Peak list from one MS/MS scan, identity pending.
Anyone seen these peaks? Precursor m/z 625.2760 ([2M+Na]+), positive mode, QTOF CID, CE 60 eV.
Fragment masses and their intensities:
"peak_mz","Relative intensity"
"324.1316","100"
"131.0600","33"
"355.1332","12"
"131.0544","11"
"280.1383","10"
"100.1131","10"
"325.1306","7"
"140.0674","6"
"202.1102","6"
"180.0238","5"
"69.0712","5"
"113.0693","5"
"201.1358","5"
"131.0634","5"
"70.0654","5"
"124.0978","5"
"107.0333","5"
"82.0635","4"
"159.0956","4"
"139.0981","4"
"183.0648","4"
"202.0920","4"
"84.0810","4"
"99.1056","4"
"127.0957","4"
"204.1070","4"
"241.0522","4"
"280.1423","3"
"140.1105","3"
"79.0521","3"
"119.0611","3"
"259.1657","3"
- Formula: C16H19N3O3
- Annotation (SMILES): C=C(C)CN(CC)C(=O)Cn1c(-c2ccccc2)noc1=O
